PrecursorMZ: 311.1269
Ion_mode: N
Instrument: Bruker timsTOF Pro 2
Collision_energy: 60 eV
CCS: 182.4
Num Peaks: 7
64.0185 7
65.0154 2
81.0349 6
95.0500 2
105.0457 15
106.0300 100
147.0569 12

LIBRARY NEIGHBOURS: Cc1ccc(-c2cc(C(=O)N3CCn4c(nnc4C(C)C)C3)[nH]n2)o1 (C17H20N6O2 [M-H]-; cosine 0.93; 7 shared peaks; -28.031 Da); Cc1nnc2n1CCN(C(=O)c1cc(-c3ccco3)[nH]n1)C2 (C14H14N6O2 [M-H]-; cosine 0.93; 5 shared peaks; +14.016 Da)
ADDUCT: [M-H]-
CANDIDATE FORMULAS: C13H25ClO6 (+0.7 ppm), C9H22Cl2N8 (-0.9 ppm), C15H16N6O2 (+2.3 ppm), C7H17F5N6O2 (+2.8 ppm), C15H18F6 (+9.3 ppm); 42 CHNOPSFCl formulas within 10 ppm
FORMULA: C15H16N6O2
SMILES: Cc1ccc(-c2cc(C(=O)N3CCn4c(C)nnc4C3)[nH]n2)o1
